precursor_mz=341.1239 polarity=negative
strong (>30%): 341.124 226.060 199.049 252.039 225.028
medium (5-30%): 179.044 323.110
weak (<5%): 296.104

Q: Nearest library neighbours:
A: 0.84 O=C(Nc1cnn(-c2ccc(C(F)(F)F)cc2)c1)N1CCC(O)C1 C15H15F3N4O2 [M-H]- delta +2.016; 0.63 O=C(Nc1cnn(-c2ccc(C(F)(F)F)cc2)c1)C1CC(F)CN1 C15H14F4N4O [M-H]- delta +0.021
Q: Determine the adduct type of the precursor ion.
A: [M-H]-
Q: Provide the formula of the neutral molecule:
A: C15H17F3N4O2
Q: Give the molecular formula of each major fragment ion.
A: 323.110 C15H14F3N4O-; 296.104 C14H13F3N3O-; 252.039 C11H5F3N3O-; 226.060 C10H7F3N3-
Q: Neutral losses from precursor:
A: H2O (water) to 323.110; CH3NO (formamide (or NH3 + CO)) to 296.104
Q: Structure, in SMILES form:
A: CC(CO)N(C)C(=O)Nc1cnn(-c2ccc(C(F)(F)F)cc2)c1
Q: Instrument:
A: Bruker timsTOF Pro 2
Q: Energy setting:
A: 20 eV
Q: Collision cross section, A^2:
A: 180.8
